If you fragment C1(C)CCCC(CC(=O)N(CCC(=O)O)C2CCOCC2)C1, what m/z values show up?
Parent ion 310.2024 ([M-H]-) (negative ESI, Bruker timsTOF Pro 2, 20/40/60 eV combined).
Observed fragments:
HIGH [30-100%]	172.098	238.181
MID [5-30%]	154.124	180.139	310.202
LOW [0-5%]	100.076	137.096	153.127	208.171
